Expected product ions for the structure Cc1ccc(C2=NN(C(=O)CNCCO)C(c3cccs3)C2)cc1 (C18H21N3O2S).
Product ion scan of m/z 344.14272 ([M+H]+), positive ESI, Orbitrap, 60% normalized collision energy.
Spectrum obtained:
45.03347 7 C2H5O+
56.04939 56 C3H6N+
74.05987 100 C3H8NO+
91.05407 13 C7H7+
109.01056 3 C6H5S+
109.06473 5
110.00577 13 C5H4NS+
112.02142 27 C5H6NS+
118.06509 6 C8H8N+
119.06026 7
132.08069 79 C9H10N+
133.07591 7 C8H9N2+
134.09637 18 C9H12N+
159.09155 7 C10H11N2+
226.06876 47 C14H12NS+
243.09517 22 C14H15N2S+
